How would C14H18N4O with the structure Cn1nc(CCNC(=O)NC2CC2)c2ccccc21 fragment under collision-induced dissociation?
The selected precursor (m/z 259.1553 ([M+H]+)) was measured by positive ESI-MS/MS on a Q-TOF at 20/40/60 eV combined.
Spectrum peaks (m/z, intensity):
| m/z | rel. int. | ion |
|---|---|---|
| 202.0989 | 814 | C11H12N3O+ |
| 176.1189 | 241 | C10H14N3+ |
| 159.0928 | 999 | C10H11N2+ |
| 144.0692 | 159 | C9H8N2+ |
| 119.0614 | 126 | C7H7N2+ |
| 117.0584 | 90 |  |
| 115.0553 | 63 |  |
